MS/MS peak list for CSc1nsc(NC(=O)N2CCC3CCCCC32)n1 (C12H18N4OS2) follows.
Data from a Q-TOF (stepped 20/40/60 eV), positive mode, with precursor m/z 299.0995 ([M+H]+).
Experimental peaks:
67.0543 22
79.0544 6
81.0700 11
95.0860 5
105.9786 3
107.0860 7
109.1017 38
124.1125 6
126.1280 9
152.1076 69
173.9794 9
299.1000 100
CCS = 170.0
